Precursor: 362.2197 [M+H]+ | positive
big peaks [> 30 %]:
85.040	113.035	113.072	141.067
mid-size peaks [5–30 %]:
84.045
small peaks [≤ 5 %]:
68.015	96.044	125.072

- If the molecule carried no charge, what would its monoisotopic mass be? 361.2114
- Neutral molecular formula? C18H27N5O3
- Identify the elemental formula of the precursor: C18H28N5O3+
- Structural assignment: C(CCN1CCC(Oc2ccnc(CN(C)C)c2)C1)N1C(=O)CNC1=O
- Which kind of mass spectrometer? Bruker timsTOF Pro 2
- Energy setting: 60 eV
- Collision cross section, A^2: 186.6
